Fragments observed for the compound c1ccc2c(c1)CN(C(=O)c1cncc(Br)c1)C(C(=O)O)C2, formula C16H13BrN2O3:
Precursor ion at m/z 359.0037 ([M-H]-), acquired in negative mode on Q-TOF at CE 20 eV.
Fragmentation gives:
78.9191/62 Br- | 155.9439/3 C5H3BrN- | 158.0594/5 | 235.0882/80 C15H11N2O- | 315.0143/70 C15H12BrN2O- | 359.0047/100 C16H12BrN2O3-
